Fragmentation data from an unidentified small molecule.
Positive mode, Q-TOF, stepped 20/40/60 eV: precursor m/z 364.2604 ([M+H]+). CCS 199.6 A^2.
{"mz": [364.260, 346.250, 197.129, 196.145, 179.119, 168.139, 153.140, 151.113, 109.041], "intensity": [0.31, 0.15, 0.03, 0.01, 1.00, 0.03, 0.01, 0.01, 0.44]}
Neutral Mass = 363.2522
Precursor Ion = C20H34N3O3+
Neutral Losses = H2O (water) to 346.250
Formula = C20H33N3O3
Rdbe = 6
Groups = amide; alcohol; pyrazole
Smiles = Cc1c(C(=O)NCC2CCC3(CCOCC3)C2O)cnn1CCC(C)C
